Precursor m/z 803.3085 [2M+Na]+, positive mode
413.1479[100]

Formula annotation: C23H22N2O4
Instrument: Bruker timsTOF Pro 2
CE: 20 eV
CCS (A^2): 264.9
